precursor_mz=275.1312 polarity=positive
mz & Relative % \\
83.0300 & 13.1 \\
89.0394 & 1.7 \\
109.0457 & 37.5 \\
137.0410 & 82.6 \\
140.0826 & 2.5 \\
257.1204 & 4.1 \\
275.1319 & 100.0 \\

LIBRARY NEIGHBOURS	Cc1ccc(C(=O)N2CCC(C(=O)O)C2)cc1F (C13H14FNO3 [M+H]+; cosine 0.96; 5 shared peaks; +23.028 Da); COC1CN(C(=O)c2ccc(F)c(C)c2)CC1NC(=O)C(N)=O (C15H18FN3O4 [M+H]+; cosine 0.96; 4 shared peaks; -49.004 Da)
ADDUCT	[M+H]+
FORMULA	C14H15FN4O
FRAGMENTS	257.1204 C14H14FN4+, 137.0410 C8H6FO+, 109.0457 C7H6F+
SMILES	Cc1ccc(F)c(C(=O)Nc2nnc(C3CC3)n2C)c1
INSTRUMENT	Bruker timsTOF Pro 2
COLLISION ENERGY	stepped 20/40/60 eV
CCS	161.6
